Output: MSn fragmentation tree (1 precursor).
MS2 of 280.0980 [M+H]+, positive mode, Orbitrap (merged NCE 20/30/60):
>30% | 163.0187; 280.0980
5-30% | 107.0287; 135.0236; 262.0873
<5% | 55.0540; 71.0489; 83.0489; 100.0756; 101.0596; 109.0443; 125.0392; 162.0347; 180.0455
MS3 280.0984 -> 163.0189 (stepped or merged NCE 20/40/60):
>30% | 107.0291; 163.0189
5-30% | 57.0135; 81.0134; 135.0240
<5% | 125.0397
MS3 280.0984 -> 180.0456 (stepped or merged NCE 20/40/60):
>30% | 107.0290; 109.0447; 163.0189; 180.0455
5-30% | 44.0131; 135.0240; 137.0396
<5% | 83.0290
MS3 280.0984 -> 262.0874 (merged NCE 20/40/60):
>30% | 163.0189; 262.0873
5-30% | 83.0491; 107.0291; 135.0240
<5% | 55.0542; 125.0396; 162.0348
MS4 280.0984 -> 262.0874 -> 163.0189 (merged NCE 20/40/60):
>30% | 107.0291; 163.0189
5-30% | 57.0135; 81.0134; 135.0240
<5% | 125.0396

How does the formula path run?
C14H15FNO4+ -(C5H11NO2)-> C9H4FO2+
C14H15FNO4+ -(C5H8O2)-> C9H7FNO2+
C14H15FNO4+ -(H2O)-> C14H13FNO3+ -(C5H9NO)-> C9H4FO2+
{"formula": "C14H14FNO4", "smiles": "O=C(NC1(CO)CCOC1)c1cc(F)cc2ccoc12"}
